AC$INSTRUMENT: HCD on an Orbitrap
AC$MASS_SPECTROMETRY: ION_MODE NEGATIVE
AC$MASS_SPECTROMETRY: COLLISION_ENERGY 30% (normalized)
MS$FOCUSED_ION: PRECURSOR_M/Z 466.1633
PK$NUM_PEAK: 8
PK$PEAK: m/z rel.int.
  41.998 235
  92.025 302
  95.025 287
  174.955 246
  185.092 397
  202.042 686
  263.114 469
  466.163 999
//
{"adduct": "[M-H]-", "neutral_mass": "467.1724", "candidate_formulas": "C14H34N3O10PS (+0.7 ppm), C23H34NO3PS2 (-2.6 ppm), C24H34ClNO2S2 (-2.9 ppm), C20H29F4N3OS2 (+3.8 ppm), C24H26ClN5O3 (-3.9 ppm); 122 CHNOPSFCl formulas within 5 ppm", "formula": "C24H26ClN5O3", "precursor_ion": "C24H25ClN5O3-", "fragments": "263.114 C12H15N4O3-, 202.042 C12H9ClN-, 185.092 C8H13N2O3-, 92.025 C4H2N3-, 41.998 CNO-", "rdbe": "14", "name": "Citarinostat", "smiles": "O=C(CCCCCCNC(=O)c1cnc(N(c2ccccc2)c2ccccc2Cl)nc1)NO"}
